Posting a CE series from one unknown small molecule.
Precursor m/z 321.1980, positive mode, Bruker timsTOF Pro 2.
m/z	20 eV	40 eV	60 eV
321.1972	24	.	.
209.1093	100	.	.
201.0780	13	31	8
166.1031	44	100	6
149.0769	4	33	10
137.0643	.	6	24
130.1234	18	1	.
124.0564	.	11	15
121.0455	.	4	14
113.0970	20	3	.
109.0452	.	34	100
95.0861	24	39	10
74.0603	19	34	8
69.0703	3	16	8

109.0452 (C7H6F+) becomes the base peak at high energy, while 209.1093 (C11H14FN2O+) holds that role at low energy.
Question: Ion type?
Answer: [M+H]+
Question: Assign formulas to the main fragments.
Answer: 209.1093 C11H14FN2O+; 166.1031 C10H13FN+; 149.0769 C10H10F+; 137.0643 C8H8FN+; 130.1234 C7H16NO+; 121.0455 C8H6F+; 113.0970 C7H13O+; 109.0452 C7H6F+
Question: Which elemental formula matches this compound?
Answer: C18H25FN2O2
Question: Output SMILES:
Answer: C1CC1(CNC(=O)NC1CCOC(C)(C)C1)c1ccc(F)cc1
